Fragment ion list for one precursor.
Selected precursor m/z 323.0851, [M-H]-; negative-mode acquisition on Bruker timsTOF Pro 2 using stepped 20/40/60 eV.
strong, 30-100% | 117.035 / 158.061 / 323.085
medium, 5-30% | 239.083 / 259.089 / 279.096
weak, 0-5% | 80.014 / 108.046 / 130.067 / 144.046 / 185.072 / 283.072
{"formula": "C15H14F2N2O4", "groups": "carboxylic acid, amide, benzene ring", "smiles": "Cc1nc(-c2ccccc2)oc1C(=O)NC(CC(F)F)C(=O)O", "name": "4,4-difluoro-2-[(4-methyl-2-phenyl-1,3-oxazol-5-yl)formamido]butanoic acid"}
